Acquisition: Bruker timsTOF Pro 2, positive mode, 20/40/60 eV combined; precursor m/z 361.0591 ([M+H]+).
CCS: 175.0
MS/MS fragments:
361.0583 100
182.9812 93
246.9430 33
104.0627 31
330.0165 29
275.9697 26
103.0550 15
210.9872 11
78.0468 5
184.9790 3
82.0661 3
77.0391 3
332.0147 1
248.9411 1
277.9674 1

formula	C14H21BrN2O2S
groups	secondary amine; sulfonamide; benzene ring; piperidine; aryl bromide
smiles	c1(C)cc(Br)c(C)cc1S(=O)(=O)N1CCC(NC)CC1
name	1-(4-bromo-2,5-dimethylbenzenesulfonyl)-N-methylpiperidin-4-amine
